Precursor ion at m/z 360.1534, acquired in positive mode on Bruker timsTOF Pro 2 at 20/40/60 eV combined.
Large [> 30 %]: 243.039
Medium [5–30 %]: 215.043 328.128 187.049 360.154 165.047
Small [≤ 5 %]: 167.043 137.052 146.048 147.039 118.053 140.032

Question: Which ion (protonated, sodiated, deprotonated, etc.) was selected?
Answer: [M+H]+
Question: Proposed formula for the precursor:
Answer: C16H21F3N3O3+
Question: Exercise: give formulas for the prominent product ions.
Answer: 328.128 C15H17F3N3O2+; 243.039 C10H6F3N2O2+; 215.043 C9H6F3N2O+; 187.049 C8H6F3N2+
Question: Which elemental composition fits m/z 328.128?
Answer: C15H17F3N3O2+
Question: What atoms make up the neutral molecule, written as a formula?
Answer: C16H20F3N3O3
Question: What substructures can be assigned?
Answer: amide, methoxy, benzene ring, imidazole, trifluoromethyl
Question: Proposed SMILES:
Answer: CCN(CC(C)OC)C(=O)c1ccc2c(c1)[nH]c(=O)n2CC(F)(F)F
